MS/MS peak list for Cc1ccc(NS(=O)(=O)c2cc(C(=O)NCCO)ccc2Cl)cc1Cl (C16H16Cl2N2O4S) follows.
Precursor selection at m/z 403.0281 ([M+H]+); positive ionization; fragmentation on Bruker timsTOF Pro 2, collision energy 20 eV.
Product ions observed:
141.0341	37
339.0661	3
341.9759	100
385.0182	16
386.0019	34
403.0282	78
